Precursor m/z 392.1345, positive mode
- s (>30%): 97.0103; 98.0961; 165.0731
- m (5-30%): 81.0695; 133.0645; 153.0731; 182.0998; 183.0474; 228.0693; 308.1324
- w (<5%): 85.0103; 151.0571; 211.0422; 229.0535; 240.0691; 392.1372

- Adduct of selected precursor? [M+H]+
- Formula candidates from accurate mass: C10H23F2N7O3S2 (+0.1 ppm), C20H25NO3S2 (-0.9 ppm), C18H19F2N5OS (-1.6 ppm), C19H25Cl2F2NO (-2.3 ppm), C14H22ClF4N3O3 (-3.5 ppm); 63 CHNOPSFCl formulas within 5 ppm
- Determine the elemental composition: C20H25NO3S2
- Can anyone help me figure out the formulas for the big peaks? 165.0731 C10H13S+; 98.0961 C6H12N+; 97.0103 C5H5S+
- SMILES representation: c1cc(CCC(=O)NCC2(c3cccs3)CCCC2)ccc1S(C)(=O)=O
- Instrument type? Orbitrap ID-X
- CE: 30% (normalized)
